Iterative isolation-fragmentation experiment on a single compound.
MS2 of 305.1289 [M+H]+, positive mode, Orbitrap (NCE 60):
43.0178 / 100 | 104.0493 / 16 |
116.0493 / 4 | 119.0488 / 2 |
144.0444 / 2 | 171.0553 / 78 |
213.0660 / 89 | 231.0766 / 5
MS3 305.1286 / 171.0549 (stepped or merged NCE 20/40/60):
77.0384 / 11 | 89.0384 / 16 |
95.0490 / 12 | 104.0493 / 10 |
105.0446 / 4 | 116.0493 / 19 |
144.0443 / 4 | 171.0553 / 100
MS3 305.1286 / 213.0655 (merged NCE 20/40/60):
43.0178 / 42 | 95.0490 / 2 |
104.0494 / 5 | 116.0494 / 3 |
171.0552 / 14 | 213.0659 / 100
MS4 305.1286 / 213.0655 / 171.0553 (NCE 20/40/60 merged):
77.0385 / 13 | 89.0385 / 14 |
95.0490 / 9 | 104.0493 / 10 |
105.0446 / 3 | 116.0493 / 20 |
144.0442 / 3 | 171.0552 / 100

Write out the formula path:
C19H17N2O2+, minus C9H10O gives C10H7N2O+
C19H17N2O2+, minus C7H8 gives C12H9N2O2+, minus C2H2O gives C10H7N2O+
Anyone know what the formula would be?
C19H16N2O2
Proposed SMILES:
c1cccc(-n2cc(C(=O)c3ccc(C)cc3)c(C(C)=O)n2)c1
